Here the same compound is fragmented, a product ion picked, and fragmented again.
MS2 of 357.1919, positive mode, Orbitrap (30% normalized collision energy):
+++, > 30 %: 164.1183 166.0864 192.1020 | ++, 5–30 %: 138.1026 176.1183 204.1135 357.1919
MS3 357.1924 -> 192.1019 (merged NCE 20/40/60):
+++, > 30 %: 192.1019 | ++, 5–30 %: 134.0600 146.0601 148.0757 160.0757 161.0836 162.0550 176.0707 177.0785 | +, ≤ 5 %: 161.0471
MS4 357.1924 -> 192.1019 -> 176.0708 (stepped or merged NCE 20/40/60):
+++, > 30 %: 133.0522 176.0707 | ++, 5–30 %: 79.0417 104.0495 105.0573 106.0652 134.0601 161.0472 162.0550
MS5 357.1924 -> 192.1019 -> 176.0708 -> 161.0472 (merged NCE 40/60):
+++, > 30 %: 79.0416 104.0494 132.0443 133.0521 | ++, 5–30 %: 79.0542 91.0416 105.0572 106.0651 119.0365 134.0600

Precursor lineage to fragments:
C19H25N4O3+ -(C8H11N3O)-> C11H14NO2+ -(CH4)-> C10H10NO2+ -(CH3)-> C9H7NO2+
adduct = [M+H]+
formula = C19H24N4O3
smiles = COc1cc(OC)cc(N2CCC(N(C)c3nc(C)cc(C)n3)C2=O)c1
